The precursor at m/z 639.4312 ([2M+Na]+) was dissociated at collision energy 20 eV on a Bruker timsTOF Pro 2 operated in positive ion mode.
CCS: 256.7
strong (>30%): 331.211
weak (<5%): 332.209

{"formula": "C16H28N4O2", "precursor_ion": "C32H56N8NaO4+"}
